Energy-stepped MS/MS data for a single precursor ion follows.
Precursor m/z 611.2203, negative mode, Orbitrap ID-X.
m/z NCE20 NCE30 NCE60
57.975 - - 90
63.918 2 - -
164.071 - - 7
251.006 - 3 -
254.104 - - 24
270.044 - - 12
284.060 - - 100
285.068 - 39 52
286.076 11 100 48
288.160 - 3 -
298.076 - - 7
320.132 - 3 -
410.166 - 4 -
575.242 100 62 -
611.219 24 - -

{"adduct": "[M+Cl]-", "fragments": "575.242 C30H35N6O4S-, 254.104 C13H12N5O-", "formula": "C30H36N6O4S", "smiles": "CCOC(=O)c1cccc(NC(=O)CCCCCCCSc2nnc(Cc3nn(C)c(=O)c4ccccc34)n2C)c1", "name": "IL-15-IN-1"}
